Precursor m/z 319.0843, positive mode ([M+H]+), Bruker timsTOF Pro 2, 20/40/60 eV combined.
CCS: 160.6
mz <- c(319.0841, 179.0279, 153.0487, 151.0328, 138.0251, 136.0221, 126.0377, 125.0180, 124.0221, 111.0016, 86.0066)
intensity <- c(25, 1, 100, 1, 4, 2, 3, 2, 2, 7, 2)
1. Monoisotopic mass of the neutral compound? 318.0762
2. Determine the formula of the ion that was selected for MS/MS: C12H14F3N4OS+
3. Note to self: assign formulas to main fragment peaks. 111.0016 C4H3N2S+
4. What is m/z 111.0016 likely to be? C4H3N2S+
5. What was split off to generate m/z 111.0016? C8H11F3N2O
6. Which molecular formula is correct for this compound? C12H13F3N4OS
7. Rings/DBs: 7
8. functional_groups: pyrrolidine; thiazole; trifluoromethyl
9. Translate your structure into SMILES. FC(F)(F)CCc1noc(C2CCCN2c2nccs2)n1
